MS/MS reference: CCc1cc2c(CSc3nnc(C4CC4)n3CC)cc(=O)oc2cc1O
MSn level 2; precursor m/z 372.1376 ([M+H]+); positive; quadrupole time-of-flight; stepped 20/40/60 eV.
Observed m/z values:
95.0610	34
110.0722	55	C5H8N3+
115.0205	45
138.1032	74	C7H12N3+
140.0286	31	C5H6N3S+
141.0360	29
154.0442	445	C6H8N3S+
168.0597	175	C7H10N3S+
169.0672	196
175.0764	84	C11H11O2+
178.0089	39
203.0707	30	C12H11O3+
206.0038	134
207.0477	34	C11H11O2S+
235.0427	49	C12H11O3S+
372.1381	999	C19H22N3O3S+
Collision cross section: 183.1
